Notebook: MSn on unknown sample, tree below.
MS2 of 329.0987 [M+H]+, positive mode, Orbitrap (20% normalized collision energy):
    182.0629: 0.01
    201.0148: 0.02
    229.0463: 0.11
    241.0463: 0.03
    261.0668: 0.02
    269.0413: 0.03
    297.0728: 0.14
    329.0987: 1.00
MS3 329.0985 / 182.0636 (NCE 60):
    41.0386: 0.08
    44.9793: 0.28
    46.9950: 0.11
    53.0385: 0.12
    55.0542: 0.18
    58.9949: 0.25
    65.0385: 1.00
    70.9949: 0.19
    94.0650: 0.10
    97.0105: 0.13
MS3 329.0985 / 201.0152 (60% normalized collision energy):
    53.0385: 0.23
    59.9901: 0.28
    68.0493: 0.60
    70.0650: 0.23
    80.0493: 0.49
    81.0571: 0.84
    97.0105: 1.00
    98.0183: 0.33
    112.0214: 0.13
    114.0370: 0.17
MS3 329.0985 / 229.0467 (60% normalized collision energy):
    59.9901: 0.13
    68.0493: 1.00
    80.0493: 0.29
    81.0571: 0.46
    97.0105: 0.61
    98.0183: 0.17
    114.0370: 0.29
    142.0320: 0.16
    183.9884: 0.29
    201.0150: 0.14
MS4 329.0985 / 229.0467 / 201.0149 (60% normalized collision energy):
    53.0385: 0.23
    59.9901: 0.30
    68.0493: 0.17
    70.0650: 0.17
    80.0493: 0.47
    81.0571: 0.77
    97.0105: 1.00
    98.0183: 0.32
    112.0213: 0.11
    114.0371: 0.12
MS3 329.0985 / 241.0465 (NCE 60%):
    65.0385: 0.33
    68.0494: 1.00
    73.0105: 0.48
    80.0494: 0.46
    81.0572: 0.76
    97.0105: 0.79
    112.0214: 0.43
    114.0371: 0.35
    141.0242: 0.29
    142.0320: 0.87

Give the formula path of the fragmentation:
C14H21N2O3S2+, minus C7H12O2 gives C7H9N2OS2+
C14H21N2O3S2+, minus C5H8O2 gives C9H13N2OS2+, minus C2H4 gives C7H9N2OS2+
C14H21N2O3S2+, minus C4H8O2 gives C10H13N2OS2+
State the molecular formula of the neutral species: C14H20N2O3S2. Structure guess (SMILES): CCC(Sc1nc2c(c(=O)n1CC)SC(C)C2)C(=O)OC.
